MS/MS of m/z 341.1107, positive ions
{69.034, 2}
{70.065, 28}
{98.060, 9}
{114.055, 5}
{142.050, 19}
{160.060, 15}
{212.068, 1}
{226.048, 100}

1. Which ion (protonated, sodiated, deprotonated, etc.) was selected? [M+H]+
2. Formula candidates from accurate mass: C16H15F3N2O3 (-0.2 ppm), C12H21ClN2O7 (-0.9 ppm), C13H16N4O7 (+4.5 ppm); 45 CHNOPSFCl formulas within 5 ppm
3. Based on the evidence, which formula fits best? C16H15F3N2O3
4. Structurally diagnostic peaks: 70.065 = pyrrolinium (proline/pyrrolidine immonium)
5. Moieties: carboxylic acid, amide, benzene ring, indole, pyrrolidine, trifluoromethyl
6. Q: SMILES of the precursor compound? Cn1c(C(=O)N2CCC(C(=O)O)C2)cc2cc(C(F)(F)F)ccc21
7. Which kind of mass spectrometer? Orbitrap ID-X
8. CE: NCE 30
